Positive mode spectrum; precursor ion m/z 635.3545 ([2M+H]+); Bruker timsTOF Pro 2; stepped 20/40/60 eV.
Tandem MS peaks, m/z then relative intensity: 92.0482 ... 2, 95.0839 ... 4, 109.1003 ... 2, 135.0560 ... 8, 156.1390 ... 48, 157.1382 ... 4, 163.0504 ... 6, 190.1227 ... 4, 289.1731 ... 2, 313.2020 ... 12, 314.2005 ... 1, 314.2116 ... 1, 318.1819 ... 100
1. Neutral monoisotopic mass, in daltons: 317.1739
2. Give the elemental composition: C17H23N3O3
3. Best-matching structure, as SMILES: O=C(NCC(=O)N1CCCC1C1CCOCC1)c1cccnc1
4. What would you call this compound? N-{2-[2-(oxan-4-yl)pyrrolidin-1-yl]-2-oxoethyl}pyridine-3-carboxamide
